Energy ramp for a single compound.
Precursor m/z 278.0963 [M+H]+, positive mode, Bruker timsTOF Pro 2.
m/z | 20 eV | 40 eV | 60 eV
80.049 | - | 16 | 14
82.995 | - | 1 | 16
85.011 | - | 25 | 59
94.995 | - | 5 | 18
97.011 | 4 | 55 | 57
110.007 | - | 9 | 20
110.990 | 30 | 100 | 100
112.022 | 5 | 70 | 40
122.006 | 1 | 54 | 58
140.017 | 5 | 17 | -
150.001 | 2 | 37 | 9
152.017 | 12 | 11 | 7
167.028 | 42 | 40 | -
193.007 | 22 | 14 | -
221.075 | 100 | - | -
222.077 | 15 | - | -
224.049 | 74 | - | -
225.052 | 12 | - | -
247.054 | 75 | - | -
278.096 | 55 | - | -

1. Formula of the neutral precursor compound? C13H15N3O2S
2. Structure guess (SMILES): CN(CC1CC1)C(=O)Nc1cc(-c2cccs2)on1
